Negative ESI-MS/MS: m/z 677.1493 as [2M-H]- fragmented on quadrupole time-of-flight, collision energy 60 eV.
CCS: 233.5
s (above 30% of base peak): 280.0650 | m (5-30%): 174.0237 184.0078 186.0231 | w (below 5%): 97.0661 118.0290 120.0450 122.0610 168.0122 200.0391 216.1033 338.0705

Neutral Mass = 339.0777
Formula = C15H17NO6S
Fragments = 280.0650 C13H14NO4S-, 186.0231 C7H8NO3S-, 184.0078 C7H6NO3S-, 174.0237 C6H8NO3S-
Smiles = O=S(=O)(NCc1cccc(OCC(=O)O)c1)c1cc(C)oc1C
